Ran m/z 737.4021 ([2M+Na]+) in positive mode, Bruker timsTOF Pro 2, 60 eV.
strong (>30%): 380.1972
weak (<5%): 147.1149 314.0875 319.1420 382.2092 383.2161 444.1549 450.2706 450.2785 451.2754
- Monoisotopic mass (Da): 357.2052
- Empirical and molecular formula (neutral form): C20H27N3O3
- Structure, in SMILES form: c1cc(C(=O)N(C)Cc2ccc(C(C)(C)C)cc2)nn(CCOC)c1=O
